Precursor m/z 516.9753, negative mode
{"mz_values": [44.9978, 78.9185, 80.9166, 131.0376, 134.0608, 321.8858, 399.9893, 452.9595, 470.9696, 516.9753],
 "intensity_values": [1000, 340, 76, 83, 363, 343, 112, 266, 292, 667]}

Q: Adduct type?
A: [M+HCOO]-
Q: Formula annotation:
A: C21H18Br2N2O
Q: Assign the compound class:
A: Biphenyls and derivatives
Q: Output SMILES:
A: C(Nc1ccccc1)C(O)Cn1c2ccc(Br)cc2c2cc(Br)ccc21
Q: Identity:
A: P7C3
Q: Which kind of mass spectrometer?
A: Orbitrap ID-X
Q: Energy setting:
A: NCE 15/20/60 merged
